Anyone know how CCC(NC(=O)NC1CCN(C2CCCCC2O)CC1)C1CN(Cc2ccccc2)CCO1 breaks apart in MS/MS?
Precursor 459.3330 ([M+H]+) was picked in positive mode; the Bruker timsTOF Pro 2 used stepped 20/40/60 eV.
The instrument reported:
Abundant (30-100%): 207.150,225.160,459.333 | Less abundant (5-30%): 91.055,127.087,182.155,235.181,261.161 | Low abundance (0-5%): 81.071,84.082,139.087,199.181
Ion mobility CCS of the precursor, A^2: 217.4
